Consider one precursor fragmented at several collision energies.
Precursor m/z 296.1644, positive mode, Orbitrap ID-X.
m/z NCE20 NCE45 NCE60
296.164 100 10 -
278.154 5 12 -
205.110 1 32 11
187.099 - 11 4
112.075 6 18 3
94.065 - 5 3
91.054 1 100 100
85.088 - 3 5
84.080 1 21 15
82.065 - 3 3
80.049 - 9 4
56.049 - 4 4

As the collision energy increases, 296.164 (C19H22NO2+) gives way to 91.054 (C7H7+) as the dominant ion.
Precursor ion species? [M+H]+. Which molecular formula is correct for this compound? C19H21NO2. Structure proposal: O=C(c1ccc(OCc2ccccc2)cc1)C1CCNCC1.
